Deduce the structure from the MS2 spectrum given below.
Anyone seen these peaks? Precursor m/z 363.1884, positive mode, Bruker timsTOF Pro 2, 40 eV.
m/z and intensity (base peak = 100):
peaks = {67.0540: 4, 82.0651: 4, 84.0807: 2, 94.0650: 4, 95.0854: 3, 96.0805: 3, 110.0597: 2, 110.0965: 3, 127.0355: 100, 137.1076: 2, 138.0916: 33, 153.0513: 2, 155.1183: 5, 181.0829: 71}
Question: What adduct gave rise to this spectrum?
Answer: [M+H]+
Question: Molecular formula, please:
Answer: C20H24F2N2O2
Question: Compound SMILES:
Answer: O=C1CCC(NC(=O)C2(c3cc(F)cc(F)c3)CCCC2)C2(CCC2)N1
Question: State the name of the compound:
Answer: 1-(3,5-difluorophenyl)-N-{6-oxo-5-azaspiro[3.5]nonan-9-yl}cyclopentane-1-carboxamide
